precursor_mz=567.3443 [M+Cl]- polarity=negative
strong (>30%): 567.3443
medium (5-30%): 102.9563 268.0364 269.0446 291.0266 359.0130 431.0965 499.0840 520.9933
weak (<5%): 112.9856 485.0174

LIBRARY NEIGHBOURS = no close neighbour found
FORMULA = C32H52O6
GROUPS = ester; ketone; alcohol; steroid-type tetracycle
NAME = alisol A 24-acetate
SMILES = CC(=O)OC(C(O)CC(C)C1=C2CC(O)C3C4(C)CCC(=O)C(C)(C)C4CCC3(C)C2(C)CC1)C(C)(C)O
MAIN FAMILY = Alismataceae
INSTRUMENT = Orbitrap ID-X
COLLISION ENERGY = merged NCE 20/30/60
